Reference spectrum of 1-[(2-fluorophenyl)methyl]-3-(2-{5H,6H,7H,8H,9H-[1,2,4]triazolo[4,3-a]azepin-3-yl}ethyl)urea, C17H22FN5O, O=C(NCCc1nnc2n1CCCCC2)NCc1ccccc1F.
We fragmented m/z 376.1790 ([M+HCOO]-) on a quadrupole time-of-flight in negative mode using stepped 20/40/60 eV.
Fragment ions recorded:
m/z  I(rel)
95.0317  2
147.0579  11
149.0494  4
167.0619  33
330.1732  100
376.1788  12
Collision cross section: 188.0
